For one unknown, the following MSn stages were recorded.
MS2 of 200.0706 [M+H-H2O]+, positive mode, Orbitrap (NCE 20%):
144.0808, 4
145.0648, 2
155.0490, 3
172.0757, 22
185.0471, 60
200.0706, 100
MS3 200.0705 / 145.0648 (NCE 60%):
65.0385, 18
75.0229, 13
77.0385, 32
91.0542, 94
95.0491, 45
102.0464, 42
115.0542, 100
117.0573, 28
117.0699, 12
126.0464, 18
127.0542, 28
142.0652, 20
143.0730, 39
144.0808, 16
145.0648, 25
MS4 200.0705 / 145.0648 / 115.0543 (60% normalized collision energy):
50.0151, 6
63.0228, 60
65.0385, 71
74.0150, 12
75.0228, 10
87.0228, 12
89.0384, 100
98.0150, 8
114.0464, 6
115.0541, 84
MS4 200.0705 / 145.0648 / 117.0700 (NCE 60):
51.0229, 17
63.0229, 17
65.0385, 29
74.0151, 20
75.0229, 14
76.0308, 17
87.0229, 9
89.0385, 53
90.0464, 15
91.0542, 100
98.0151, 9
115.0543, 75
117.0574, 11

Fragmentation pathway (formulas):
C12H10NO2+, minus C2HNO gives C10H9O+, minus CH2O gives C9H7+
C12H10NO2+, minus C2HNO gives C10H9O+, minus CO gives C9H9+
formula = C12H11NO3
smiles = COc1ccccc1-c1c[nH]cc1C(=O)O
name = 4-(2-methoxyphenyl)-1H-pyrrole-3-carboxylic acid
